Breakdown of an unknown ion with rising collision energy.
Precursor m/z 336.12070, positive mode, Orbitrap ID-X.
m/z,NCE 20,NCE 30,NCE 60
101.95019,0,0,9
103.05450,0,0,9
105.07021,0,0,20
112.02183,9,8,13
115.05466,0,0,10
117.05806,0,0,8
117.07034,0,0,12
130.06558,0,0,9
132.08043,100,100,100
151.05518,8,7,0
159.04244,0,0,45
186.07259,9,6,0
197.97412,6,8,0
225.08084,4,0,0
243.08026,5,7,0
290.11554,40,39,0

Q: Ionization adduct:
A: [M+H]+
Q: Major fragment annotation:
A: 290.11554 C17H15F3N+, 132.08043 C9H10N+, 117.07034 C9H9+, 105.07021 C8H9+
Q: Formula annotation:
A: C18H16F3NO2
Q: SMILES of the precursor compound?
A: O=C(C(O)c1cccc(C(F)(F)F)c1)N1CCc2ccccc2C1
